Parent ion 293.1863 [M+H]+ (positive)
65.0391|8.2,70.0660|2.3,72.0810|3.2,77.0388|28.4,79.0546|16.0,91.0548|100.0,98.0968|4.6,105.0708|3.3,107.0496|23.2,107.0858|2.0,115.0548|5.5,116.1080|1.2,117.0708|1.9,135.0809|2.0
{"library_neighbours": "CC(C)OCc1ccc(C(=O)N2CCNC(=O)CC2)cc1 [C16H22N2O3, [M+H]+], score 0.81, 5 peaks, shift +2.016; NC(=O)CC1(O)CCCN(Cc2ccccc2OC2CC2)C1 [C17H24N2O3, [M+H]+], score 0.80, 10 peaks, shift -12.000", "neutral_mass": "292.1787", "candidate_formulas": "C16H24N2O3 (+1.1 ppm), C13H25FN2O4 (-2.8 ppm), C9H21FN8O2 (+6.4 ppm), C14H21FN6 (-7.4 ppm); 13 CHNOPSFCl formulas within 10 ppm", "formula": "C16H24N2O3", "rdbe": "6", "smiles": "CCOc1ccccc1CNC(=O)N1CCCOC(C)C1", "instrument": "Bruker timsTOF Pro 2", "collision_energy": "60 eV", "ccs": "170.1"}
